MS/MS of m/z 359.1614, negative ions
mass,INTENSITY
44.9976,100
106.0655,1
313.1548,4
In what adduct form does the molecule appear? [M+HCOO]-. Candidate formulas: C18H22N2O3 (+0.5 ppm), C15H23FN2O4 (-3.1 ppm), C15H29ClF2S (-4.6 ppm); 18 CHNOPSFCl formulas within 5 ppm. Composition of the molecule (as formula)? C18H22N2O3. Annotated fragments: 313.1548 C18H21N2O3-. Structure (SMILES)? O(C)c1ccccc1C(CNC(=O)Nc1cccc(C)c1)OC. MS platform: Orbitrap ID-X. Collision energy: NCE 15%.
